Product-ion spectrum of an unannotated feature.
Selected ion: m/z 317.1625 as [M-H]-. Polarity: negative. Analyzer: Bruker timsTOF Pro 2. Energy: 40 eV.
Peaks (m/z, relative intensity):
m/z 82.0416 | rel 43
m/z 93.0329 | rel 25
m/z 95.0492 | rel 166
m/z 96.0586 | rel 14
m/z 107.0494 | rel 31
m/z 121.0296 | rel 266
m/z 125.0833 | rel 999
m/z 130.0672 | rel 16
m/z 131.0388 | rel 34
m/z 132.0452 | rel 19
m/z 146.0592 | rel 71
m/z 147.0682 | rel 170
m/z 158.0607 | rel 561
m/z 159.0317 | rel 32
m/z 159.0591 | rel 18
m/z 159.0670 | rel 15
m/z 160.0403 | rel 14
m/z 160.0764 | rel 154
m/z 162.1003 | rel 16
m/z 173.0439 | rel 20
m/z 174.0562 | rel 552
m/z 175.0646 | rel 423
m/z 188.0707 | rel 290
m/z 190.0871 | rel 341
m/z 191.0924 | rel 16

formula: C16H22N4O3
smiles: COc1ccc(OC)c(CCC(=O)N(C)Cc2nc(C)n[nH]2)c1
name: 3-(2,5-dimethoxyphenyl)-N-methyl-N-[(3-methyl-1H-1,2,4-triazol-5-yl)methyl]propanamide
